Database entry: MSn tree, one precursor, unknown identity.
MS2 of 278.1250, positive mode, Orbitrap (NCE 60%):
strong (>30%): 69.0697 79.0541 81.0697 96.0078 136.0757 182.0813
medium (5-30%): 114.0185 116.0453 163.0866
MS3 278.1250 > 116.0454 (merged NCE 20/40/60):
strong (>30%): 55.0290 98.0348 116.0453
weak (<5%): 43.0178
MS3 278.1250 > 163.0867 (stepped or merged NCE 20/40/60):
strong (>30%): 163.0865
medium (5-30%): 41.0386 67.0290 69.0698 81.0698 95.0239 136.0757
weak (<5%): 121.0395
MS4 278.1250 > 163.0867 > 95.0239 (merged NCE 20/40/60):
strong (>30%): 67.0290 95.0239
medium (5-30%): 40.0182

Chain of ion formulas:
C12H16N5O3+ -(C3H5N3O2)-> C9H11N2O+ -(C5H8)-> C4H3N2O+
Q: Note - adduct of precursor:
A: [M+H]+
Q: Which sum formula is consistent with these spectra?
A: C12H15N5O3
Q: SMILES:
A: O=C(NCc1nc(=O)[nH][nH]1)c1coc(C2CCCC2)n1
Q: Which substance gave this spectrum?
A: 2-cyclopentyl-N-[(5-oxo-4,5-dihydro-1H-1,2,4-triazol-3-yl)methyl]-1,3-oxazole-4-carboxamide
